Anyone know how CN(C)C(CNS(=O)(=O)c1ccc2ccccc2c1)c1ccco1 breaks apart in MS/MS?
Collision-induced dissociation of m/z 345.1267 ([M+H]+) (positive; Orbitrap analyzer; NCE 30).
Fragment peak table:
46.0651: 39 C2H8N+
80.0493: 8 C5H6N+
81.0333: 10 C5H5O+
83.0489: 13 C5H7O+
108.0442: 34 C6H6NO+
109.0520: 100 C6H7NO+
124.0391: 3
143.0490: 9
145.0646: 36
155.0601: 42
175.0211: 10 C10H7OS+
191.0159: 96 C10H7O2S+
207.0804: 24
218.0270: 41 C11H8NO2S+
232.0424: 4 C12H10NO2S+
300.0687: 34 C16H14NO3S+
